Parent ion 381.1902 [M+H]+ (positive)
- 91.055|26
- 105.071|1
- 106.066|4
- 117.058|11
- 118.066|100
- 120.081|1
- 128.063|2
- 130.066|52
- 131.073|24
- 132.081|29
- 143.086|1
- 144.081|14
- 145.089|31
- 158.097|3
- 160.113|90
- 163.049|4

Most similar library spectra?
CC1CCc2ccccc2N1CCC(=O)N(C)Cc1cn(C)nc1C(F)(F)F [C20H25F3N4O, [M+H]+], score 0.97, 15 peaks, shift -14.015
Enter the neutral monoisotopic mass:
380.1824
What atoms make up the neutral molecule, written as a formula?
C19H23F3N4O
Rings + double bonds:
9
Structure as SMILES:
C(=O)(CCN1c2ccccc2CCC1C)NCc1cn(C)nc1C(F)(F)F
Instrument:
Bruker timsTOF Pro 2
Energy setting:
60 eV
Collision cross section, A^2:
186.1
